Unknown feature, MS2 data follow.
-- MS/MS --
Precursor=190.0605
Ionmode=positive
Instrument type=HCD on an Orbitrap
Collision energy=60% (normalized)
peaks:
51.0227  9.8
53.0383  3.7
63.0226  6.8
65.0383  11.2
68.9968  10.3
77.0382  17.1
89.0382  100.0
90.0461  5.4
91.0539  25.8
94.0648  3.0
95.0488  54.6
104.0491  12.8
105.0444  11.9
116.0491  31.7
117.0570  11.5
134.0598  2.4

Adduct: [M+H]+
Neutral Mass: 189.0538
Precursor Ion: C9H8N3O2+
Fragments: 77.0382 C6H5+
Diagnostic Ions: 77.0382 = phenyl
Formula: C9H7N3O2
Rdbe: 8
Groups: carboxylic acid; benzene ring
Smiles: O=C(O)c1cn(-c2ccccc2)nn1
